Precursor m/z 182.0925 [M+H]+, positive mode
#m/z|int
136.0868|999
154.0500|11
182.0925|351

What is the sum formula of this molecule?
C8H11N3O2
Can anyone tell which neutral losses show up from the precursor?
CH2O2 (formic acid (or H2O + CO)) to 136.0868
Deduced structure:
Cc1cc(C)nc(NCC(=O)O)n1
Instrument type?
Orbitrap ID-X
CE:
20% (normalized)
